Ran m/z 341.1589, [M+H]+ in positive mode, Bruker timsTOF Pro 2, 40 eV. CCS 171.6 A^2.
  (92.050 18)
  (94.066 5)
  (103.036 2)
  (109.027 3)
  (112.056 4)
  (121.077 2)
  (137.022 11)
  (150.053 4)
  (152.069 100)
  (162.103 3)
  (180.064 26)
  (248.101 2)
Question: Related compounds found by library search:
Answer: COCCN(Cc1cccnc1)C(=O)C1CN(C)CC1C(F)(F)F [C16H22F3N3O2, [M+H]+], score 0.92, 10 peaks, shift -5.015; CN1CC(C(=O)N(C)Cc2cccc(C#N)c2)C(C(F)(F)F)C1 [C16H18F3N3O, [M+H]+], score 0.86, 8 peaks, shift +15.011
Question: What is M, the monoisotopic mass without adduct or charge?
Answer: 340.1511
Question: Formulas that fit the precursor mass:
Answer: C16H19F3N4O (+1.6 ppm), C10H21F5N4O3 (-5.2 ppm), C11H26ClN6O2P (-8.0 ppm); 50 CHNOPSFCl formulas within 10 ppm
Question: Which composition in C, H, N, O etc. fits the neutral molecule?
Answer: C16H19F3N4O
Question: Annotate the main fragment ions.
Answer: 180.064 C7H9F3NO+; 152.069 C6H9F3N+; 150.053 C6H7F3N+; 137.022 C5H4F3O+
Question: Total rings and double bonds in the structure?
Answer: 8
Question: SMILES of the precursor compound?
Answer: CN1CC(C(=O)N(CCC#N)Cc2cccnc2)C(C(F)(F)F)C1
Question: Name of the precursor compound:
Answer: (3S,4S)-N-(2-cyanoethyl)-1-methyl-N-[(pyridin-3-yl)methyl]-4-(trifluoromethyl)pyrrolidine-3-carboxamide
